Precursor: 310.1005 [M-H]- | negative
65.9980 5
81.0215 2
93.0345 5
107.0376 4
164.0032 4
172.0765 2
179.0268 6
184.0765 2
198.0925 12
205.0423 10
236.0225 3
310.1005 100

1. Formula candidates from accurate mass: C19H18ClNO (+0.3 ppm), C10H14FN9S (+0.3 ppm), C6H17ClF3N7O2 (-2.1 ppm), C8H16F2N7O2P (+2.1 ppm), C10H22N3O4PS (+2.9 ppm); 23 CHNOPSFCl formulas within 5 ppm
2. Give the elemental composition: C19H18ClNO
3. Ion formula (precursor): C19H17ClNO-
4. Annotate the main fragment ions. 205.0423 C12H10ClO-, 198.0925 C13H12NO-, 179.0268 C10H8ClO-
5. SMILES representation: O=C1C=C(NCc2ccccc2)CC(c2ccc(Cl)cc2)C1
6. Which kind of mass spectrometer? Orbitrap ID-X, MSn scans merged into one pseudo-MS2
7. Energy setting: stepped or merged NCE 20/40/45/60
